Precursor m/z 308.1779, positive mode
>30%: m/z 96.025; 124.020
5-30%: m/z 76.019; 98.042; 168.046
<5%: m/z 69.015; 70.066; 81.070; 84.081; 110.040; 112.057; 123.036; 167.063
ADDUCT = [M+H]+
FORMULA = C16H22FN3O2
FRAGMENTS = 168.046 C8H7FNO2+; 124.020 C6H3FNO+; 98.042 C5H5FN+; 96.025 C5H3FN+
SMILES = C1(CN(C)CC2CC2)CN(C(=O)c2ccncc2F)CCO1
INSTRUMENT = Bruker timsTOF Pro 2
COLLISION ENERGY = 60 eV
CCS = 167.6
